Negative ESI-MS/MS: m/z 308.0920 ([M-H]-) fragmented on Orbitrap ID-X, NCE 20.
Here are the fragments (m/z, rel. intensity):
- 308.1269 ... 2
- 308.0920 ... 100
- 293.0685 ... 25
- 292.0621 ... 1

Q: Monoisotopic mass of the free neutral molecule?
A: 309.1001
Q: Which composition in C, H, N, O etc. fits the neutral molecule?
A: C18H15NO4
Q: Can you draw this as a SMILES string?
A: COc1cc2[nH]cc(C(=O)c3ccccc3)c(=O)c2cc1OC
